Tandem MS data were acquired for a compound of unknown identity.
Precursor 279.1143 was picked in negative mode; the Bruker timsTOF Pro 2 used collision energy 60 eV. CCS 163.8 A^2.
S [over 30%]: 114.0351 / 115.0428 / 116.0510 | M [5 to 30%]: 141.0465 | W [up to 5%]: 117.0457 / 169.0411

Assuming [M-H]-, subtracting the adduct gives 279.1143 + 1.0073 = 280.1216 Da for the neutral.
Elemental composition C17H16N2O2 (+1.4 ppm, RDBE 11), picked from 24 formulas within 10 ppm.
Fragment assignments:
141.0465 C9H5N2-, loss of C8H10O2
116.0510 C8H6N-, loss of C9H9NO2
115.0428 C8H5N-, loss of C9H10NO2
114.0351 C8H4N-, loss of C9H11NO2
Fragment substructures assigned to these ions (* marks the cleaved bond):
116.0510 *c1ccc2cc[nH]c2c1
115.0428 *c1ccc2cc[nH]c2c1
114.0351 *c1ccc2cc[nH]c2c1
Assigned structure O=C(NCc1cccc(CO)c1)c1ccc2cc[nH]c2c1; molecular formula C17H16N2O2.
